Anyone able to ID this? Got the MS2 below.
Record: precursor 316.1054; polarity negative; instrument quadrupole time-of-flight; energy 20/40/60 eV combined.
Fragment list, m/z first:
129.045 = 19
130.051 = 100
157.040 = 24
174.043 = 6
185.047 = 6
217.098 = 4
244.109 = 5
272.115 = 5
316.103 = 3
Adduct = [M-H]-
Formula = C14H15N5O4
Rdbe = 10
Groups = carboxylic acid, amide, benzene ring, morpholine
Smiles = O=C(O)C1COCCN1C(=O)Cc1ccc(-n2cnnn2)cc1
